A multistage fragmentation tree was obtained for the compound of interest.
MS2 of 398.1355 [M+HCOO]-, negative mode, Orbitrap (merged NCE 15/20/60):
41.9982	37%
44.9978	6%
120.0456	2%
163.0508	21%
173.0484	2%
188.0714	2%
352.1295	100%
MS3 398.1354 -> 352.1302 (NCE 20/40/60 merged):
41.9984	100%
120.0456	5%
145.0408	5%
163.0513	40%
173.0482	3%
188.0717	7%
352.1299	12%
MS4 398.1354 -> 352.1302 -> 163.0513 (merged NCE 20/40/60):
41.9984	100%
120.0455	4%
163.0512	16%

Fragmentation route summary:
C20H20N3O6- -(CH2O2)-> C19H18N3O4- -(C11H11NO2)-> C8H7N2O2-
1. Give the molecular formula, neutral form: C19H19N3O4
2. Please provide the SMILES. COc1cccc(N2CC(NC(=O)c3cccc(C(N)=O)c3)CC2=O)c1
